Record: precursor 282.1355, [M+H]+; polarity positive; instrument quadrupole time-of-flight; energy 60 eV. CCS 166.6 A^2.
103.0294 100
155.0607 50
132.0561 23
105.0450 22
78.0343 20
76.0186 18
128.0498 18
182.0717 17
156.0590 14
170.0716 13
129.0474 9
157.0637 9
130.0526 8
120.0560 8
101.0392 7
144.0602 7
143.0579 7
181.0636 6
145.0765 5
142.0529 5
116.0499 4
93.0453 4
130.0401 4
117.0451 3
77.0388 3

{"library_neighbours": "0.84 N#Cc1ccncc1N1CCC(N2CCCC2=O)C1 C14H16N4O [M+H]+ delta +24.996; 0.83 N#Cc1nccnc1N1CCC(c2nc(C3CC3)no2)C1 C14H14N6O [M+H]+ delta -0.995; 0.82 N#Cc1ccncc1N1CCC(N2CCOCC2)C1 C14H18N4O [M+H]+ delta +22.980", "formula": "C15H15N5O", "precursor_ion": "C15H16N5O+", "smiles": "N#Cc1cccnc1N1CCC(c2nc(C3CC3)no2)C1"}
